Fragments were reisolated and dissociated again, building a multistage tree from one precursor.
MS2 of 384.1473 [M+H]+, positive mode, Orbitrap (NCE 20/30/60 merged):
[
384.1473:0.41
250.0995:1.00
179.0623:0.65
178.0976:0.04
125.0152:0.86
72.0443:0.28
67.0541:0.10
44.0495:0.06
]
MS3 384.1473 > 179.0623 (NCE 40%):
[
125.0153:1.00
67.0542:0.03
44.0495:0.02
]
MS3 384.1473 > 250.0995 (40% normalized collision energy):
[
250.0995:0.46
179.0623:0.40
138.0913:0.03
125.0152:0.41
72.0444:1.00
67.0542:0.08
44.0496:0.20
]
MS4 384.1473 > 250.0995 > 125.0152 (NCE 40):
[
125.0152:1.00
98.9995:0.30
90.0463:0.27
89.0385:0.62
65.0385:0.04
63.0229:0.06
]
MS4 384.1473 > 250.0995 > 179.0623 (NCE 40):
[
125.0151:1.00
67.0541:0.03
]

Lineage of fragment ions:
C21H23ClN3O2+ -(C10H11N3O2)-> C11H12Cl+
C21H23ClN3O2+ -(C7H6N2O)-> C14H17ClNO+ -(C7H11NO)-> C7H6Cl+
C21H23ClN3O2+ -(C7H6N2O)-> C14H17ClNO+ -(C3H5NO)-> C11H12Cl+
Formula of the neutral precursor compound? C21H22ClN3O2
What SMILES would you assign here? O=C(NCCn1cc(-c2ccco2)cn1)C1(c2ccc(Cl)cc2)CCCC1
